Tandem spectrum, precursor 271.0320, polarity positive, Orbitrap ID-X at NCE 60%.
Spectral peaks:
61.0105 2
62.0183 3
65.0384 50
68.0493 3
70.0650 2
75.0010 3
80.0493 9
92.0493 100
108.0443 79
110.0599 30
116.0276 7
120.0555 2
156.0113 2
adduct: [M+H]+
formula: C9H10N4O2S2
rdbe: 7
groups: aniline nitrogen, sulfonamide, benzene ring
name: sulfamethizole
smiles: Cc1nnc(NS(=O)(=O)c2ccc(N)cc2)s1
